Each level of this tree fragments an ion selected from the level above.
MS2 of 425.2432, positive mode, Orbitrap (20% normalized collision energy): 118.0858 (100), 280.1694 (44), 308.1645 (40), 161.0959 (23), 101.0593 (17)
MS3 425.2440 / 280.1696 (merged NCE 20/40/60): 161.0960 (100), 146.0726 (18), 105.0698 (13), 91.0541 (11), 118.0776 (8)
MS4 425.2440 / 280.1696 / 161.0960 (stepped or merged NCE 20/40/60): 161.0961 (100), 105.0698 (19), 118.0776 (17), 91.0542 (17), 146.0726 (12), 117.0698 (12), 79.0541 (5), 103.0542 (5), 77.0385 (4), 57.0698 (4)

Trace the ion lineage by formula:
C25H33N2O4+, minus C6H11NO3 gives C19H22NO+, minus C8H9N gives C11H13O+
1. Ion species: [M+H]+
2. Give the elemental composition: C25H32N2O4
3. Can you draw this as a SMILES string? COC(=O)CCCNC(=O)C(Cc1ccccc1)NC(=O)c1ccc(C(C)(C)C)cc1
